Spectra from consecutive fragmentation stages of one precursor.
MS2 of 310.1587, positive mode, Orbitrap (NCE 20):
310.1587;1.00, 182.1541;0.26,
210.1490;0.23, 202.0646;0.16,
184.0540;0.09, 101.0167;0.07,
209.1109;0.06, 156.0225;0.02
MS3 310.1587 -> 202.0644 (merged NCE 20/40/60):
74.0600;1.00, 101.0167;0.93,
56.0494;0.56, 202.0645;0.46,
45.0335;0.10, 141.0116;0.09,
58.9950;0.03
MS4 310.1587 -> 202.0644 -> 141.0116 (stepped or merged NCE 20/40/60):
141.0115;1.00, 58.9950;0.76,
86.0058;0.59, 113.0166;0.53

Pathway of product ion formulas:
C15H24N3O2S+ -(C8H12)-> C7H12N3O2S+ -(C2H7NO)-> C5H5N2OS+
{"adduct": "[M+H]+", "formula": "C15H23N3O2S", "smiles": "O=C(CN1CCOC2(CCCCCC2)C1)Nc1nccs1"}
